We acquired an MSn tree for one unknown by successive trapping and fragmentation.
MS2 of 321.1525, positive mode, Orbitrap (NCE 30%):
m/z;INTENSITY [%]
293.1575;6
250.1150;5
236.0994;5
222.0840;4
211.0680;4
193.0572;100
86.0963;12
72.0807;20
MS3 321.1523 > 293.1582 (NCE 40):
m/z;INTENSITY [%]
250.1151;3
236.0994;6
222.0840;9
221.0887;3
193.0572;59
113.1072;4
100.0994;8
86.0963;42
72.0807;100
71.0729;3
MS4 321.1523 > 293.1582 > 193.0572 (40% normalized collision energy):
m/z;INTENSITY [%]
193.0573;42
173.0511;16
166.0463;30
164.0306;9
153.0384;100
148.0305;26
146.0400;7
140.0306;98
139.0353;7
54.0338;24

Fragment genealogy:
C16H19F2N4O+ -(CO)-> C15H19F2N4+ -(C5H12N2)-> C10H7F2N2+
Q: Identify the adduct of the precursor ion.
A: [M+H]+
Q: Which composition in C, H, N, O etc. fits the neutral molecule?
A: C16H18F2N4O
Q: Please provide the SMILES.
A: C(c1ccn(-c2c(F)cccc2F)n1)N1CC(=O)N(C)C(C)C1
